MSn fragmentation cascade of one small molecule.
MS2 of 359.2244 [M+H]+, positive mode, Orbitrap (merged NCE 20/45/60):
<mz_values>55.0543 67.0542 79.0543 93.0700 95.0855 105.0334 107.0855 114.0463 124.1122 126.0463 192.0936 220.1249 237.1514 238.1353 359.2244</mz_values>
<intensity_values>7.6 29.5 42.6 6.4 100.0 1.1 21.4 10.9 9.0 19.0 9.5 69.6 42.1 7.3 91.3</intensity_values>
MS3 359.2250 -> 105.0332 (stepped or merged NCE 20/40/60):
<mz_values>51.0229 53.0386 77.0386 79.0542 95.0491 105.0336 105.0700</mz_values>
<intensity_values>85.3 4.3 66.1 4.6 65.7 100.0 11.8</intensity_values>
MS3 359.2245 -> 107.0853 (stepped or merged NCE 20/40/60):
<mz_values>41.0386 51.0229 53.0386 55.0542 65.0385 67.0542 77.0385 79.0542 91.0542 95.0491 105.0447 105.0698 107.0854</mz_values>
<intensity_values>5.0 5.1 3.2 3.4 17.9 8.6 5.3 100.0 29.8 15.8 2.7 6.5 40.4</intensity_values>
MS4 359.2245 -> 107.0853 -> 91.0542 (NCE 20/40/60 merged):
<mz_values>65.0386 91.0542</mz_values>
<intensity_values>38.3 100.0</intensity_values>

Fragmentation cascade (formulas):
C20H28FN4O+ -(C13H23FN4)-> C7H5O+
C20H28FN4O+ -(C12H17FN4O)-> C8H11+ -(CH4)-> C7H7+
1. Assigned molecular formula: C20H27FN4O
2. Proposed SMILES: O=C(NC12CCCC1N(c1cc(F)ncn1)CCC2)C1CC2CCCC21
